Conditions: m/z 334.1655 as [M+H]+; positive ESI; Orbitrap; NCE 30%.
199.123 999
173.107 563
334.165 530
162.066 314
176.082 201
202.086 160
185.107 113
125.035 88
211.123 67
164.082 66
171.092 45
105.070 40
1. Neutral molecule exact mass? 333.1590
2. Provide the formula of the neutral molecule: C19H19N5O
3. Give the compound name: 2-[2-(4-METHYLPHENYL)-4H,5H,6H,7H,8H-PYRAZOLO[1,5-A][1,4]DIAZEPINE-5-CARBONYL]PYRAZINE
4. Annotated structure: Cc1ccc(-c2cc3n(n2)CCCN(C(=O)c2cnccn2)C3)cc1
